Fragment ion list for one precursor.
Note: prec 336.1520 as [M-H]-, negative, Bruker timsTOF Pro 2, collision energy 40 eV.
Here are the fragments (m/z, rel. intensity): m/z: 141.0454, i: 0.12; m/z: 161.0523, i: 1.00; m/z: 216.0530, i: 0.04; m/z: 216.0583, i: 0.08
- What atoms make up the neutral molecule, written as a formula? C20H20FN3O
- functional_groups: amide, benzene ring, imidazole, aryl fluoride
- Top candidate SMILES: CC(C)(C(=O)NCc1ccc(-n2ccnc2)c(F)c1)c1ccccc1
- Record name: N-{[3-fluoro-4-(1H-imidazol-1-yl)phenyl]methyl}-2-methyl-2-phenylpropanamide
